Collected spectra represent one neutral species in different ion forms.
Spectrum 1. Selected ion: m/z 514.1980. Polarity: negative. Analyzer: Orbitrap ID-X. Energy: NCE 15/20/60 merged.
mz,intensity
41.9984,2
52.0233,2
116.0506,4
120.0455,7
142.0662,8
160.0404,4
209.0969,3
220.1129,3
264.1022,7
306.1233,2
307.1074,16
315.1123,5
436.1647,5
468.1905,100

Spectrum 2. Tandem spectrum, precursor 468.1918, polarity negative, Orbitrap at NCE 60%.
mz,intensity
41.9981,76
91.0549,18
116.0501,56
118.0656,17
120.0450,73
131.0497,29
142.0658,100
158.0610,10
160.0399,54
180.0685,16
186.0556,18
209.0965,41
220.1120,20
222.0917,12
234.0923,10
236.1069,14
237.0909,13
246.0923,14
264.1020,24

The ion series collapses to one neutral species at 469.1998 from 514.1980 as [M+HCOO]-, 469.1991 from 468.1918 as [M-H]-.
Elemental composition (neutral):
C28H27N3O4
Fragment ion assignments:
from the [M-H]- precursor, 160.0399 C9H6NO2-; 142.0658 C10H8N-; 120.0450 C7H6NO-; 116.0501 C8H6N-; 41.9981 CNO-
Write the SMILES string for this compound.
COC(=O)C(Cc1ccccc1)NC(=O)C(Cc1c[nH]c2ccccc12)NC(=O)c1ccccc1
